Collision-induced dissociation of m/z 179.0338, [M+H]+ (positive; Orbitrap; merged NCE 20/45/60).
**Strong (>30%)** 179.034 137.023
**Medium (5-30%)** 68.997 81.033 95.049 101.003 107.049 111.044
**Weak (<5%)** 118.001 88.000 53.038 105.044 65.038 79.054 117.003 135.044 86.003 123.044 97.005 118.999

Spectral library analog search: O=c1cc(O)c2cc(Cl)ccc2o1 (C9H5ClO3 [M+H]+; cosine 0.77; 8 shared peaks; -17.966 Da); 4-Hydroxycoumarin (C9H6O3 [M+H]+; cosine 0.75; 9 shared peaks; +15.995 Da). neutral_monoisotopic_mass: 178.0266. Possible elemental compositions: C9H6O4 (-0.5 ppm), C7H8F2OS (+0.7 ppm), C4H7ClN4O2 (+4.3 ppm). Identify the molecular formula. C9H6O4. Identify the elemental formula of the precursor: C9H7O4+. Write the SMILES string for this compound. O=c1cc(O)c2ccc(O)cc2o1. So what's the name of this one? 4,7-Dihydroxycoumarin.
